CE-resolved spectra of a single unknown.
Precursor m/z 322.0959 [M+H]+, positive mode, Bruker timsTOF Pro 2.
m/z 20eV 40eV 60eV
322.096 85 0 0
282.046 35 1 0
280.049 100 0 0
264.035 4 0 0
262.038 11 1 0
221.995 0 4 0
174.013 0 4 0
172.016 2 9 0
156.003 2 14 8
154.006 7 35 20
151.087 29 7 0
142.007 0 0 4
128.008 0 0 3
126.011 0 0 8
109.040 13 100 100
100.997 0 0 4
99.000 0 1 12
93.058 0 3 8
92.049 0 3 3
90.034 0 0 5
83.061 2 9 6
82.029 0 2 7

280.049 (C12H11ClN3O3+) rules the low-energy spectrum, and 109.040 (C5H5N2O+) rules the high-energy one.
Molecular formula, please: C15H16ClN3O3. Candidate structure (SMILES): Cc1c(C(=O)Nc2ccc(C(=O)O)c(Cl)c2)cnn1C(C)C. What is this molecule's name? 2-chloro-4-[5-methyl-1-(propan-2-yl)-1H-pyrazole-4-amido]benzoic acid.
